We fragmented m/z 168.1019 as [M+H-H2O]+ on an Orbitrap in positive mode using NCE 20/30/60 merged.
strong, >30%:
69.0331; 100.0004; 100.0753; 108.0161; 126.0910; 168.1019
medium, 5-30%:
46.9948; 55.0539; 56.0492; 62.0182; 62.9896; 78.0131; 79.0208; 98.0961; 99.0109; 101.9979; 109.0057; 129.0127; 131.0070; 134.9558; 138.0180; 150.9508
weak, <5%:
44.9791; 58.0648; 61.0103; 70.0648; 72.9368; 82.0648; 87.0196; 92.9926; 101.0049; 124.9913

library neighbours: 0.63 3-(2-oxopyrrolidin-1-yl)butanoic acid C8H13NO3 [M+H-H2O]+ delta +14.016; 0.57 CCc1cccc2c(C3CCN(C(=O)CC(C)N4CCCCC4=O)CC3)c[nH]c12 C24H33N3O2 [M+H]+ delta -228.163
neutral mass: 185.1052
candidate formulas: C9H15NO3 (0.0 ppm)
formula: C9H15NO3
precursor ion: C9H14NO2+
smiles: CC(CC(=O)O)N1CCCCC1=O
